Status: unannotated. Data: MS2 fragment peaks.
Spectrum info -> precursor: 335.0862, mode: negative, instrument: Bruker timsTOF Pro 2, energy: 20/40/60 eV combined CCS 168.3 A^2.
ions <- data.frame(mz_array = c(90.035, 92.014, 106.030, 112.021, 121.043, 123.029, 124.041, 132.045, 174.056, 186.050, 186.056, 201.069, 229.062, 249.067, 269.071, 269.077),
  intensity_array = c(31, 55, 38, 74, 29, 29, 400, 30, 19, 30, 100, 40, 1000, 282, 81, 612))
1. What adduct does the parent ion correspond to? [M+HCOO]-
2. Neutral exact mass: 290.0878
3. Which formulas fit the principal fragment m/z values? 249.067 C12H10FN2O3-, 229.062 C12H9N2O3-, 124.041 C6H6NO2-
4. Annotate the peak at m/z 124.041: C6H6NO2-
5. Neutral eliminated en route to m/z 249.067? CH4F2O2
6. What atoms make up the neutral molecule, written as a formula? C12H13F3N2O3
7. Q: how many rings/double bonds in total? 6
8. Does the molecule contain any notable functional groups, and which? amide, pyrrolidine, furan, trifluoromethyl
9. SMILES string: Cc1cc(C(=O)N2CC(C(N)=O)C(C(F)(F)F)C2)co1
